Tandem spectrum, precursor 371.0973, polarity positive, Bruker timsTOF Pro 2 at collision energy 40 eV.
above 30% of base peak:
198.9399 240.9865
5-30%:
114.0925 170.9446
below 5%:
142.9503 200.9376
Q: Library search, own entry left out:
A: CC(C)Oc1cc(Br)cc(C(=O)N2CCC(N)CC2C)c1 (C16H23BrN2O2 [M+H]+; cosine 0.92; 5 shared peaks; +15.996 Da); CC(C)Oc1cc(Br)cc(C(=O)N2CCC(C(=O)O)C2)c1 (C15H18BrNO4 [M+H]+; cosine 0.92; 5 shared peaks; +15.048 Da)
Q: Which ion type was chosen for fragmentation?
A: [M+H]+
Q: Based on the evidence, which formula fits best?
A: C16H23BrN2O3
Q: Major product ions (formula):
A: 240.9865 C10H10BrO2+; 198.9399 C7H4BrO2+; 170.9446 C6H4BrO+; 142.9503 C5H4Br+; 114.0925 C6H12NO+
Q: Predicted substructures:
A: amide; tertiary amine; benzene ring; morpholine; aryl bromide
Q: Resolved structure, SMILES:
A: c1c(Br)cc(C(=O)NCC2CN(C)CCO2)cc1OC(C)C
